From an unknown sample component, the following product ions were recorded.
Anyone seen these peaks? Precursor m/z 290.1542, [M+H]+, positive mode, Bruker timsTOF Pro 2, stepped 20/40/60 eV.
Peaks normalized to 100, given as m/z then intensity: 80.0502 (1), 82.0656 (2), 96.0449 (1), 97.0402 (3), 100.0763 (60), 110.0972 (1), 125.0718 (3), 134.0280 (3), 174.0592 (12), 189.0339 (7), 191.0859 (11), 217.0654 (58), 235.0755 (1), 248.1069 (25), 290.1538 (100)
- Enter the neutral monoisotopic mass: 289.1460
- Precursor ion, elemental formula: C12H24N3O3S+
- Fragment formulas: 248.1069 C9H18N3O3S+, 217.0654 C8H13N2O3S+, 191.0859 C7H15N2O2S+, 174.0592 C7H12NO2S+, 100.0763 C5H10NO+
- Determine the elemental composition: C12H23N3O3S
- Structure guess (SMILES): CC(C)N(C)C(=O)N1CCC(N2CCCS2(=O)=O)C1
